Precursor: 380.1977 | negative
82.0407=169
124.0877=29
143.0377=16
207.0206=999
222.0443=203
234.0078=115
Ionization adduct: [M+Cl]-
What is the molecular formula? C17H27N7O
What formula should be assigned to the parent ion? C17H27ClN7O-
Peak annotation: 82.0407 C3H4N3-
Rings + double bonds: 8
What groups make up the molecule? urea; piperidine; pyrazole
Q: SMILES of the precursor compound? CCCn1nccc1NC(=O)NC1CCCN(c2cc(C)nn2C)C1
Instrument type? Orbitrap ID-X
CE: 60% (normalized)
